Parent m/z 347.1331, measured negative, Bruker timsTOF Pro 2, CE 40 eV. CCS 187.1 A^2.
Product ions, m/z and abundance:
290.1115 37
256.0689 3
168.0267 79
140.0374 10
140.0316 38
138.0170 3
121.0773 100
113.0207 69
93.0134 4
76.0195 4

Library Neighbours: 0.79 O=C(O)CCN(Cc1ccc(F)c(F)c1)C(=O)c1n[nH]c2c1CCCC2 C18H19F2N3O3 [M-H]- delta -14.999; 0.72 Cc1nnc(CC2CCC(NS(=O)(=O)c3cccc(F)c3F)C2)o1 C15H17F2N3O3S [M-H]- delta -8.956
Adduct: [M-H]-
Formula: C17H18F2N4O2
Fragments: 290.1115 C15H14F2N3O-, 256.0689 C14H8F2N3-, 168.0267 C8H4F2NO-, 140.0316 C7H4F2N-, 121.0773 C7H9N2-, 113.0207 C6H3F2-, 93.0134 C6H2F-, 76.0195 C5H2N-
Smiles: CNC(=O)C(NC(=O)c1ccc(N(C)C)nc1)c1ccc(F)c(F)c1
